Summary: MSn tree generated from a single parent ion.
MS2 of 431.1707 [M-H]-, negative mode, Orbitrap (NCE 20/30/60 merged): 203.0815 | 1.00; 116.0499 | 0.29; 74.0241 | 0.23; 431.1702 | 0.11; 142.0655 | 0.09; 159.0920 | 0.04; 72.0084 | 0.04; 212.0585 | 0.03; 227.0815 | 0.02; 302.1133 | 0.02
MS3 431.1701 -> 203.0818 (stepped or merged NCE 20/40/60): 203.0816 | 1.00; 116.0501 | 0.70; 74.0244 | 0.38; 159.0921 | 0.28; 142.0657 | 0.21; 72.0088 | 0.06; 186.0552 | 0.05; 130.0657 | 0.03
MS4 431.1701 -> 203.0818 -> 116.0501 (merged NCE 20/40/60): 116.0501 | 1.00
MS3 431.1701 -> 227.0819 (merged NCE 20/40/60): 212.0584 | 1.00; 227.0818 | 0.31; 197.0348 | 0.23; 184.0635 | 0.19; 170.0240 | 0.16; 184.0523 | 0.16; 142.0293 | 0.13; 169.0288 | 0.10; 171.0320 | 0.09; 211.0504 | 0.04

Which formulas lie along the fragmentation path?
C24H23N4O4- -(C13H12N2O2)-> C11H11N2O2- -(C3H5NO2)-> C8H6N-
C24H23N4O4- -(C11H12N2O2)-> C13H11N2O2-
1. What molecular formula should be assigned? C24H24N4O4
2. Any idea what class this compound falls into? Carboxylic acids and derivatives
3. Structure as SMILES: COc1ccc(-c2n[nH]c(C)c2CC(=O)NC(Cc2c[nH]c3ccccc23)C(=O)O)cc1
